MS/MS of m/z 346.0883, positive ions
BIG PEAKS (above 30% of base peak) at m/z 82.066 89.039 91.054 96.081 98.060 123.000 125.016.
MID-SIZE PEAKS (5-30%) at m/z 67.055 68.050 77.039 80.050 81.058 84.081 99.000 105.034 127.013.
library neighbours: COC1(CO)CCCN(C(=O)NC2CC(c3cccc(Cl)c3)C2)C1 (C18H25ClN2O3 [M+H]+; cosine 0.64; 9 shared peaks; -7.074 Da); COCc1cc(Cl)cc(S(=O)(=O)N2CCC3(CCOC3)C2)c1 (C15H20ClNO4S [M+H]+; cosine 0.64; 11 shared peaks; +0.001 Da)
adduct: [M+H]+
neutral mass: 345.0802
formula: C15H20ClNO4S
fragments: 125.016 C7H6Cl+, 123.000 C7H4Cl+, 98.060 C5H8NO+, 96.081 C6H10N+, 82.066 C5H8N+
diagnostic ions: 125.016 = chlorobenzyl; 91.054 = benzyl/tropylium
smiles: COCc1cc(Cl)cc(S(=O)(=O)N2CCOC3(CCC3)C2)c1
instrument: Bruker timsTOF Pro 2
collision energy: 60 eV
ccs: 175.5
